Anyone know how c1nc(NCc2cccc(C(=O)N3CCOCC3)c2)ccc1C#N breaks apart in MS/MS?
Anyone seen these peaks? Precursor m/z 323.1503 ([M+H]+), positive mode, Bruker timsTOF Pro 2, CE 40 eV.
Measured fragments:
Dominant | 91.0546, 119.0496, 181.0764, 236.0824
Intermediate | 103.0295, 130.0399, 132.0564, 154.0654, 191.0603, 207.0800, 208.0872
Minor | 79.0546, 193.0641, 209.0716
CCS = 182.3
